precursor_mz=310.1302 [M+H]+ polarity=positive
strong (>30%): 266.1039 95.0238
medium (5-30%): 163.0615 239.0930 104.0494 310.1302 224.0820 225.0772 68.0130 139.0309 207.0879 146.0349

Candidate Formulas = C9H20F4N3O2P (0.0 ppm), C13H24FNO2S2 (-1.1 ppm), C16H15N5O2 (+1.1 ppm), C12H20FNO7 (+1.8 ppm); 15 CHNOPSFCl formulas within 5 ppm
Formula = C16H15N5O2
Rdbe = 12
Smiles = O=c1nc(-c2ccccc2)[nH]c2nc(N3CCOCC3)ncc12
Instrument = Orbitrap ID-X
Collision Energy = 60% (normalized)
